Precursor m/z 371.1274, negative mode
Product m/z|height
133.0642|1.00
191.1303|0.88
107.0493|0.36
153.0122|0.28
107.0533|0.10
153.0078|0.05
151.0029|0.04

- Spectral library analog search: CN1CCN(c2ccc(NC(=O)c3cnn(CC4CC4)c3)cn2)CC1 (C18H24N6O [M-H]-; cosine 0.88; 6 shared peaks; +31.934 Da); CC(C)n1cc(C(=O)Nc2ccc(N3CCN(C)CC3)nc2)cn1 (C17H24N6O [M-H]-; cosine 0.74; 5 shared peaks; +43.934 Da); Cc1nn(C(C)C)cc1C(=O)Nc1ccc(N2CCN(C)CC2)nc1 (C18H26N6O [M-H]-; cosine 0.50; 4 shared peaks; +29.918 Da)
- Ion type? [M-H]-
- Formulas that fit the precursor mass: C18H21N4O3P (-1.2 ppm), C19H21ClN4O2 (-1.7 ppm), C13H26Cl2N4O4 (+4.2 ppm); 106 CHNOPSFCl formulas within 10 ppm
- What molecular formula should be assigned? C19H21ClN4O2
- MS2 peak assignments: 191.1303 C10H15N4-; 153.0122 C8H6ClO-; 107.0493 C7H7O-
- Compound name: 5-chloro-N-[6-(4-methylpiperazin-1-yl)pyridin-3-yl]-2,3-dihydro-1-benzofuran-2-carboxamide
- Structure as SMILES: CN1CCN(c2ccc(NC(=O)C3Cc4cc(Cl)ccc4O3)cn2)CC1
- MS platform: Bruker timsTOF Pro 2
- Energy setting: 40 eV
- CCS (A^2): 202.7
